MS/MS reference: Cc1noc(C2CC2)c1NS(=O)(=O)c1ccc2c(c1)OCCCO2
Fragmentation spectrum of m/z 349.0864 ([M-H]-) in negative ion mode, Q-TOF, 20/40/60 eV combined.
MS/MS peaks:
HIGH | 213.023
MID | 149.061
LOW | 108.022, 349.087
